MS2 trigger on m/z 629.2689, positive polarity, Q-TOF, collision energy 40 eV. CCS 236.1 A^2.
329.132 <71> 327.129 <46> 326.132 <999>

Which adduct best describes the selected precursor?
[2M+Na]+
Exact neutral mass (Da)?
303.1405
MolecularFormula:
C16H21N3OS
